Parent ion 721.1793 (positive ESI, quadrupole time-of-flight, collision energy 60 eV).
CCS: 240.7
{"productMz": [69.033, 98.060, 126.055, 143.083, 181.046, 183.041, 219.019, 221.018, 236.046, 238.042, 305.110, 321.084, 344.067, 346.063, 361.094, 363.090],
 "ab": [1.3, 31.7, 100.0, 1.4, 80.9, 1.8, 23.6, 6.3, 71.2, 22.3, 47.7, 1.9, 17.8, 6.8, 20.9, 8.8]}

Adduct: [2M+H]+
Neutral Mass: 360.0852
Formula: C16H16ClF3N2O2
Precursor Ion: C32H33Cl2F6N4O4+
Smiles: O=C1CC(C(=O)NC2(c3cc(C(F)(F)F)ccc3Cl)CC2)CCN1
Name: N-{1-[2-chloro-5-(trifluoromethyl)phenyl]cyclopropyl}-2-oxopiperidine-4-carboxamide
